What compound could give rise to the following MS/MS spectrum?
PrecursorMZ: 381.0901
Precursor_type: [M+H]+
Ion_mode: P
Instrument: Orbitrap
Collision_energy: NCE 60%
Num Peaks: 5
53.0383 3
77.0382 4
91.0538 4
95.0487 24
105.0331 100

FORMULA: C20H16N2O4S
SMILES: c1(=O)c(SCC(=O)c2ccccc2)nccn1-c1ccc2c(c1)OCCO2
